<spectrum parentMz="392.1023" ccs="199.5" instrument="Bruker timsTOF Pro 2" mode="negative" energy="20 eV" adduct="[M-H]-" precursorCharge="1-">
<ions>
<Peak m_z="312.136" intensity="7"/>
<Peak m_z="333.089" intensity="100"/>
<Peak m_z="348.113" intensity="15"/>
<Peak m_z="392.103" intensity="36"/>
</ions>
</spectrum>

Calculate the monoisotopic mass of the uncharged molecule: 393.1091. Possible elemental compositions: C18H20ClN3O5 (+1.1 ppm), C20H19F3NO2P (-2.5 ppm), C16H19N5O5S (-2.8 ppm), C19H18F3N3OS (-6.8 ppm), C15H19F3N3O4P (+7.8 ppm); 149 CHNOPSFCl formulas within 10 ppm. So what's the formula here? C18H20ClN3O5. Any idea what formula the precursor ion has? C18H19ClN3O5-. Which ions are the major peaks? 348.113 C17H19ClN3O3-, 312.136 C17H18N3O3-. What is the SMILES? Cc1cc(C(=O)Nc2ccc(OCC(=O)O)c(Cl)c2)n(C2CCOCC2)n1.
